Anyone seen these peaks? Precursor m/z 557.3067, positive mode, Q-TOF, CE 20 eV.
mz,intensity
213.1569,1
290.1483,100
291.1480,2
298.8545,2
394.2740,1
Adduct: [2M+Na]+
Formula: C13H21N3O3
Fragments: 290.1483 C13H21N3NaO3+
